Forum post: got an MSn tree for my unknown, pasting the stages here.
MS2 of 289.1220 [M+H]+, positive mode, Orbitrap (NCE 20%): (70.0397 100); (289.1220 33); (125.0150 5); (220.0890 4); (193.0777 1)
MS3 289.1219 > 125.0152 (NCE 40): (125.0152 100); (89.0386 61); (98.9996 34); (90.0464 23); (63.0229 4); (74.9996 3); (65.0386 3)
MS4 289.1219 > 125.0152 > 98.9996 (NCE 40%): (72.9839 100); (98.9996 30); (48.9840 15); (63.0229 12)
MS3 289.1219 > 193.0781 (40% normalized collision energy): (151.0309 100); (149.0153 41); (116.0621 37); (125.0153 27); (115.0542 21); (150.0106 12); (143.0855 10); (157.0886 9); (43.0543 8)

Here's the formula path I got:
C15H18ClN4+ -(C3H4N4)-> C12H14Cl+
1. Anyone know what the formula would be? C15H17ClN4
2. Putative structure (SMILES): CCCCC(C#N)(Cn1cncn1)c1ccc(Cl)cc1
3. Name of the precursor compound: Myclobutanil
